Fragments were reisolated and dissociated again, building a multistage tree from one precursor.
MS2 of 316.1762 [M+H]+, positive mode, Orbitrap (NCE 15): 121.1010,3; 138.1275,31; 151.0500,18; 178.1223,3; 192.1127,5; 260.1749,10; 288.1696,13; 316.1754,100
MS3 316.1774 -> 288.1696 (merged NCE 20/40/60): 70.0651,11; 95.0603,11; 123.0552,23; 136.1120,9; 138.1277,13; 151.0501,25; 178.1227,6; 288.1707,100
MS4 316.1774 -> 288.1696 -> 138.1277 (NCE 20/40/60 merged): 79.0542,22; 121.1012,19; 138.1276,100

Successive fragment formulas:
C16H22N5O2+ -(N2)-> C16H22N3O2+ -(C7H6N2O2)-> C9H16N+
What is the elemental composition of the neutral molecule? C16H21N5O2
What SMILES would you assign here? Cc1cn2nnc(C(=O)N3CCCC3C3CCCC3)c2c(=O)[nH]1
